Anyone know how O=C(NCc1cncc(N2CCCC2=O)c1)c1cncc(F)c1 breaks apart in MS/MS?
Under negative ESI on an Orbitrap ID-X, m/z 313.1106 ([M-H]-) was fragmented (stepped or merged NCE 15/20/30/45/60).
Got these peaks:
M/Z|I [%]
41.9980|5
50.0031|4
76.0186|8
96.0249|67
143.0609|22
161.0712|9
188.0820|5
216.0769|17
313.1096|100
